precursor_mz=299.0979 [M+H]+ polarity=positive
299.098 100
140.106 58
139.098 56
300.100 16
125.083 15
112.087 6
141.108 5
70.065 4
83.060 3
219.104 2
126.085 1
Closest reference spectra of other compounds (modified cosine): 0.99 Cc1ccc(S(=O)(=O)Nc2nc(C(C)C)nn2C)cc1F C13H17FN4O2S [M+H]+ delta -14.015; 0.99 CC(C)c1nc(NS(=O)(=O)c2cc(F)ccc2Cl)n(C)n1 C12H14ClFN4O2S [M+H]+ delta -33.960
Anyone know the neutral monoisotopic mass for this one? 298.0900
Which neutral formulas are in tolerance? C12H15FN4O2S (+2.2 ppm), C11H17ClF2N2O3 (+3.5 ppm), C11H20ClFN2O2S (-4.0 ppm), C12H10N8O2 (-6.9 ppm); 44 CHNOPSFCl formulas within 10 ppm
What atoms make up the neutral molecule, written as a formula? C12H15FN4O2S
Interpreted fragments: 139.098 C6H11N4+, 125.083 C5H9N4+, 112.087 C5H10N3+
Putative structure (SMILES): CC(C)c1nc(NS(=O)(=O)c2ccccc2F)n(C)n1
Instrument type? Bruker timsTOF Pro 2
Collision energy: 20/40/60 eV combined
Collision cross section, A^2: 163.5
